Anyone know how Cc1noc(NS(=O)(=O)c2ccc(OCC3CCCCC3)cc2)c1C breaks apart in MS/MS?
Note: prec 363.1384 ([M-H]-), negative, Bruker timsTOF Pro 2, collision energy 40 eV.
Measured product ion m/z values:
strong (>30%): 108.022 171.000 [C6H5NO3S-] 268.103 [C13H18NO3S-] 336.130 [C17H22NO4S-]
medium (5-30%): 107.038 189.128 [C13H17O-] 197.986 239.026 253.091 [C13H17O3S-] 363.140 [C18H23N2O4S-]
